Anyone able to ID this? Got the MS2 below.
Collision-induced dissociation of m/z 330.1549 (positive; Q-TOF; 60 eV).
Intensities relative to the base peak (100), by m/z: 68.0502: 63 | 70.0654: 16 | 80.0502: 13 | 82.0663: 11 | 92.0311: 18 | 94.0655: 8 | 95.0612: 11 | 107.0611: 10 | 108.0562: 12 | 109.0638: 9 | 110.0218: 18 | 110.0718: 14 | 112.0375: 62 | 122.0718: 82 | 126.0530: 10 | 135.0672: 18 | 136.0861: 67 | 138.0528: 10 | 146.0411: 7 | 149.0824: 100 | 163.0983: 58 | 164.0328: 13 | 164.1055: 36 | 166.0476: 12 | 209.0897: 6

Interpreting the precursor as [M+H]+ gives M = 330.1549 - 1.0073, i.e. 329.1476 Da.
Within 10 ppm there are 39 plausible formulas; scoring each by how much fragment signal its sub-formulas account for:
C10H20N9O2P -0.4 ppm, 100%
C16H19N5O3 -3.5 ppm, 99%
C14H18F3N5O +3.9 ppm, 100%
Peak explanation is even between C14H18F3N5O and C10H20N9O2P. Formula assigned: C14H18F3N5O (+3.9 ppm, RDBE 7).
Explained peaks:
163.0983 C8H11N4+, loss of C6H8F3NO
149.0824 C7H9N4+, loss of C7H10F3NO
136.0861 C7H10N3+, loss of C7H9F3N2O
122.0718 C6H8N3+, loss of C8H11F3N2O
112.0375 C3H5F3N+, loss of C11H14N4O
110.0218 C3H3F3N+, loss of C11H16N4O
92.0311 C3H4F2N+, loss of C11H15FN4O
70.0654 C4H8N+, loss of C10H11F3N4O; pyrrolinium (proline/pyrrolidine immonium)
68.0502 C4H6N+, loss of C10H13F3N4O
Conclusion: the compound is O=C1C(N2CCn3c(nnc3C3CC3)C2)CCN1CC(F)(F)F, formula C14H18F3N5O.
